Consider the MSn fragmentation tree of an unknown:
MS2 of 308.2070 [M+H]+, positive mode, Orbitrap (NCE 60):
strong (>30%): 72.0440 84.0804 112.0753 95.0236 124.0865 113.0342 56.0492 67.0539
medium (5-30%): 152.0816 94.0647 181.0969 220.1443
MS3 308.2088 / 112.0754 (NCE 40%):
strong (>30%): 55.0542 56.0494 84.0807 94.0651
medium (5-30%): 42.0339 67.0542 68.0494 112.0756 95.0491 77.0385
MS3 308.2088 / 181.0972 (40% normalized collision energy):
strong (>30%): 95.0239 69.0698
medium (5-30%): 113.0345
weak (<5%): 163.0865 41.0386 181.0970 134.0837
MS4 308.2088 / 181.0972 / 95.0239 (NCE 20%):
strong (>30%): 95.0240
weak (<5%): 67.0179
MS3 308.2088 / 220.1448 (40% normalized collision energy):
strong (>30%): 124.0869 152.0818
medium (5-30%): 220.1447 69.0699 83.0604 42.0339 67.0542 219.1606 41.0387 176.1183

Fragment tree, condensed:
C15H26N5O2+, minus C9H16N4O gives C6H10NO+
C15H26N5O2+, minus C6H13N3 gives C9H13N2O2+
C15H26N5O2+, minus C3H8N2O gives C12H18N3O+
Question: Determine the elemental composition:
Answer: C15H25N5O2
Question: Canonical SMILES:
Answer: CCc1nn(C)cc1NC(=O)C1CCN(C(=O)N(C)C)CC1
